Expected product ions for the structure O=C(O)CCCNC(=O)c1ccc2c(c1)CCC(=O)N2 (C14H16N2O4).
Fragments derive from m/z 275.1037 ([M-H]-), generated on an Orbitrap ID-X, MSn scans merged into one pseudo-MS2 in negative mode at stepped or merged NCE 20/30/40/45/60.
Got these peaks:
+++ [above 30% of base peak]: m/z 144.0455 / 146.0611
++ [5-30%]: m/z 116.0507 / 275.1037 / 41.9984 / 41.0031 / 131.0377 / 189.0669
+ [below 5%]: m/z 231.1138
